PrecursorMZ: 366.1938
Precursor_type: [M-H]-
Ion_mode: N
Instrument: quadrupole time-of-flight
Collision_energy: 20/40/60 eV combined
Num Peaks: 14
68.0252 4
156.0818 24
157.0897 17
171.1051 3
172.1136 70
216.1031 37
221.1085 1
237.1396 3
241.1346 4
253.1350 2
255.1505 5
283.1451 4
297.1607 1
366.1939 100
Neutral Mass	367.2008
Precursor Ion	C20H24N5O2-
Fragments	255.1505 C16H19N2O-, 241.1346 C15H17N2O-, 172.1136 C12H14N-, 157.0897 C11H11N-, 156.0818 C11H10N-
Formula	C20H25N5O2
Rdbe	11
Groups	amide; benzene ring; indole; morpholine
Smiles	CC(C)(C)c1ccc2cc(C(=O)N3CCOC(Cn4ccnn4)C3)[nH]c2c1
Name	6-tert-butyl-2-{2-[(1H-1,2,3-triazol-1-yl)methyl]morpholine-4-carbonyl}-1H-indole
